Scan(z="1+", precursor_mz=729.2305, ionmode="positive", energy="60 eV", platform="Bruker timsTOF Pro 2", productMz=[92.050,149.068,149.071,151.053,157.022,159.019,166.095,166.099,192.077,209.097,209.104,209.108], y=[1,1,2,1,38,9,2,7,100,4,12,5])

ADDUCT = [2M+H]+
FORMULA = C17H18ClFN4O2
PRECURSOR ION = C34H37Cl2F2N8O4+
SMILES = CC(NC(=O)N1CCc2c(ncn(C)c2=O)C1)c1ccc(F)cc1Cl
